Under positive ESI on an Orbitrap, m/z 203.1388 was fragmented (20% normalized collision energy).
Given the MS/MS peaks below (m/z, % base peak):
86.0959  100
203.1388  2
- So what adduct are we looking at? [M+H]+
- What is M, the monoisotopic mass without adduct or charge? 202.1317
- Candidate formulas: C9H18N2O3 (-1.1 ppm)
- What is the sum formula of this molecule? C9H18N2O3
- Peak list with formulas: 86.0959 C5H12N+
- Structural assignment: C(=O)(NC(C)C(=O)O)C(N)CC(C)C
- Identified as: L-Leucyl-L-alanine
